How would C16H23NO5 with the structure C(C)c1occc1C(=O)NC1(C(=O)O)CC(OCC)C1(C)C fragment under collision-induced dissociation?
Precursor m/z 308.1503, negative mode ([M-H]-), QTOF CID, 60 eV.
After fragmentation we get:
strong (>30%): 95.050 [C6H7O-] 120.045 [C7H6NO-] 121.053 [C7H7NO-] 93.035 [C6H5O-] 149.050 [C8H7NO2-]
medium (5-30%): 80.027 [C5H4O-] 122.060 148.041 [C8H6NO2-]
Ion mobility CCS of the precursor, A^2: 178.5
